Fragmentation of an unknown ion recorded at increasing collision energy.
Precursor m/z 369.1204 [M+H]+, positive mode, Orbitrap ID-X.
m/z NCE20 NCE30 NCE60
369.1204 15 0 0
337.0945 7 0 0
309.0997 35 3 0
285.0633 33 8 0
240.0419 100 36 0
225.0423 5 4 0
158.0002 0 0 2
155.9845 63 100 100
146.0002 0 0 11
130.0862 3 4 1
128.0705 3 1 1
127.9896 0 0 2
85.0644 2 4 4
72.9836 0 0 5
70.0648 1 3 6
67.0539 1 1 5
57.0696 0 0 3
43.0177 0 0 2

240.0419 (C11H11ClNO3+) rules the low-energy spectrum, and 155.9845 (C6H3ClNO2+) rules the high-energy one.
formula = C17H21ClN2O5
smiles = COC(=O)C1CCCN1C(=O)c1cnc(OC2CCOCC2)c(Cl)c1
